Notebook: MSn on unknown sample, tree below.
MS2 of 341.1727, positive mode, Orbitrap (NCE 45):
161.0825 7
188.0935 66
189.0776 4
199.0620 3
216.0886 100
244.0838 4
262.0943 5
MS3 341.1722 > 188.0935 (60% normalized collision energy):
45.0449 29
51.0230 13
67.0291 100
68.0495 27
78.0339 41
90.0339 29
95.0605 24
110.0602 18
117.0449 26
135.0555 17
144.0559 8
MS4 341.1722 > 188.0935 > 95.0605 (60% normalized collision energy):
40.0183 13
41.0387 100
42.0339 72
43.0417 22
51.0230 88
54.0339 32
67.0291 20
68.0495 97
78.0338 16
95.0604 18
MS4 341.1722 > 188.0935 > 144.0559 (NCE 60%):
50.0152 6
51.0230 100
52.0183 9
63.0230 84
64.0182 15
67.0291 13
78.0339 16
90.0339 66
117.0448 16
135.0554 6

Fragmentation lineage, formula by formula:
C17H21N6O2+ -(C8H11NO2)-> C9H10N5+ -(C4H3N3)-> C5H7N2+
C17H21N6O2+ -(C8H11NO2)-> C9H10N5+ -(CH4N2)-> C8H6N3+
ADDUCT: [M+H]+
FORMULA: C17H20N6O2
SMILES: c1c(C)c2n(c(=O)c1Nc1cc(N)ncn1)C1(CCCCC1)NC2=O
NAME: Tomivosertib
